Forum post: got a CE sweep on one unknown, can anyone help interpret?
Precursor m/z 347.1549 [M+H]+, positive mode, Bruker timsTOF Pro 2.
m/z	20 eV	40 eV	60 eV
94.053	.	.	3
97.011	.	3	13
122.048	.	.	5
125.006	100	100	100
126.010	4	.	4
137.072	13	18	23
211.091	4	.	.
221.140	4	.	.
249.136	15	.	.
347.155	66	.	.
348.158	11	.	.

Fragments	249.136 C12H17N4O2+; 137.072 C7H9N2O+; 125.006 C6H5OS+; 97.011 C5H5S+
Formula	C17H22N4O2S
Smiles	Cc1ccc(C(=O)N2CCN(C(=O)c3cc(C(C)C)[nH]n3)CC2)s1
Name	1-(5-methylthiophene-2-carbonyl)-4-[5-(propan-2-yl)-1H-pyrazole-3-carbonyl]piperazine
